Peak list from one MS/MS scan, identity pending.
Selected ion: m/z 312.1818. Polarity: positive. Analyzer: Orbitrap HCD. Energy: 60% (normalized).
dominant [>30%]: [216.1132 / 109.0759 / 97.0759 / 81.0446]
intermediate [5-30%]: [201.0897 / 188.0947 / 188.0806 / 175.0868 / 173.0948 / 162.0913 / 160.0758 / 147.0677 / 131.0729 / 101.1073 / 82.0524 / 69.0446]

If [M+H]+ is correct, the neutral compound is 312.1818 - 1.0073 = 311.1745 Da.
Candidate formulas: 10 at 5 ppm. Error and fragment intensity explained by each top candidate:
C17H21N5O -0.3 ppm, 98%
C12H21F4N5 +3.9 ppm, 68%
C14H22FN5O2 -4.0 ppm, 83%
Consensus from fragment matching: C17H21N5O (-0.3 ppm error, RDBE 10).
Taking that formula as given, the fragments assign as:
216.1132 C12H14N3O+, loss of C5H8N2
201.0897 C11H11N3O+, loss of C6H11N2
188.0947 C11H12N2O+, loss of C6H10N3
109.0759 C6H9N2+, loss of C11H13N3O
97.0759 C5H9N2+, loss of C12H13N3O
81.0446 C4H5N2+, loss of C13H17N3O
69.0446 C3H5N2+, loss of C14H17N3O
Fragment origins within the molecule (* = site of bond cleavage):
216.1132 *CNc1ncc(-c2ccc(OC)cc2)n1C
201.0897 *Nc1ncc(-c2ccc(OC)cc2)n1C
188.0947 *c1ncc(-c2ccc(OC)cc2)n1C
109.0759 *Cc1nccn1CC
Assigned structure CCn1ccnc1CNc1ncc(-c2ccc(OC)cc2)n1C; molecular formula C17H21N5O.
